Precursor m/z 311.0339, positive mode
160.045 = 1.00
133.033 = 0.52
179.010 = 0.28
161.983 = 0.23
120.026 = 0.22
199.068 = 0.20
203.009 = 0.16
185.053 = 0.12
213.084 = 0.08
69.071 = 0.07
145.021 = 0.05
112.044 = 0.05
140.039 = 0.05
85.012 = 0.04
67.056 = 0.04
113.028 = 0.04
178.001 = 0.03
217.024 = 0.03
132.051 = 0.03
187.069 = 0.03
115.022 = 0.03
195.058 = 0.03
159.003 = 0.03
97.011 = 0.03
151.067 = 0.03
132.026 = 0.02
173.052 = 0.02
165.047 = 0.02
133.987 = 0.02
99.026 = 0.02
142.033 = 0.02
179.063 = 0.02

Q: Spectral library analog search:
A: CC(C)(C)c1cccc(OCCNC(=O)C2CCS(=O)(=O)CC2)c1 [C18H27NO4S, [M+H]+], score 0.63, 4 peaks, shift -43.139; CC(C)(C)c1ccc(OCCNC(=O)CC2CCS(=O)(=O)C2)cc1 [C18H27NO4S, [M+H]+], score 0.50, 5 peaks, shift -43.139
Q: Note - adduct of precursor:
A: [M+H]+
Q: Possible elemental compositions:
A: C10H12F2N2O3S2 (+2.8 ppm), C15H9F3O2S (-2.9 ppm), C18H11FS2 (-6.4 ppm); 92 CHNOPSFCl formulas within 10 ppm
Q: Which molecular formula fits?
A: C10H12F2N2O3S2
Q: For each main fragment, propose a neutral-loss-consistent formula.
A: 217.024 C8H7F2N2OS+; 203.009 C7H5F2N2OS+; 187.069 C8H12FN2S+; 161.983 C5H2F2NOS+; 145.021 C5H3F2N2O+; 133.033 C5H9O2S+; 69.071 C5H9+; 67.056 C5H7+
Q: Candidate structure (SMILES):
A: O=S1(=O)CC(CCSc2nc(O)cc(C(F)F)n2)C1
Q: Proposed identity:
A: 3-(2-{[4-(difluoromethyl)-6-hydroxypyrimidin-2-yl]sulfanyl}ethyl)-1lambda6-thietane-1,1-dione
Q: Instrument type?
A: Bruker timsTOF Pro 2
Q: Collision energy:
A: 40 eV
Q: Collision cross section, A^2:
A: 161.9
